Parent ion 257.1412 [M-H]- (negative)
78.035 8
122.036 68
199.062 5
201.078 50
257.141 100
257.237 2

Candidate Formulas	C14H18N4O (+1.6 ppm), C11H19FN4O2 (-2.8 ppm), C7H15FN10 (+7.6 ppm); 10 CHNOPSFCl formulas within 10 ppm
Formula	C14H18N4O
Precursor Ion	C14H17N4O-
Fragments	201.078 C10H9N4O-, 199.062 C10H7N4O-, 122.036 C5H4N3O-, 78.035 C5H4N-
Groups	amide; pyridine; pyrazole
Smiles	Cc1cc(NC(=O)c2cccnc2)n(C(C)(C)C)n1
Name	N-(1-tert-butyl-3-methyl-1H-pyrazol-5-yl)pyridine-3-carboxamide
Instrument	Bruker timsTOF Pro 2
Collision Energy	stepped 20/40/60 eV
Ccs	164.8
